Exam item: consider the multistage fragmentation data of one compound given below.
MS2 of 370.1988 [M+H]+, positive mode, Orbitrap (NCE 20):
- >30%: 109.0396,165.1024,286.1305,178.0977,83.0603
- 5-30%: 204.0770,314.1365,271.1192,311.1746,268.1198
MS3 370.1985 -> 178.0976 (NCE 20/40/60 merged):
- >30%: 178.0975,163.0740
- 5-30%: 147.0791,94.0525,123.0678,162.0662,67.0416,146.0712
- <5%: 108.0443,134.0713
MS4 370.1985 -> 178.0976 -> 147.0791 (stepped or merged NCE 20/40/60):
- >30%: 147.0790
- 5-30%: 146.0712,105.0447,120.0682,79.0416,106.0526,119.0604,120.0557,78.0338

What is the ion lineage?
C18H24N7O2+ -(C9H12N4O)-> C9H12N3O+ -(CH3O)-> C8H9N3+
1. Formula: C18H23N7O2
2. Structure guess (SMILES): n1nc(C)n(-c2cc(NC(=O)c3cnn(C(C)(C)C)c3C)ccc2OC)n1
